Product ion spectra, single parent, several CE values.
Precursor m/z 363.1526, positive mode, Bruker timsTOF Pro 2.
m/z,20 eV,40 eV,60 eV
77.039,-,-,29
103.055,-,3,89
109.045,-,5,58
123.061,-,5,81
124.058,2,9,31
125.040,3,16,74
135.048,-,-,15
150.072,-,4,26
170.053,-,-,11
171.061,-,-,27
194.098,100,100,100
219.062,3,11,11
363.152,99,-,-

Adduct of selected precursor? [M+H]+. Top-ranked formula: C19H20F2N2O3. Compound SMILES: O=C(NCc1ccc(O)c(F)c1)C(c1ccccc1F)N1CCOCC1.
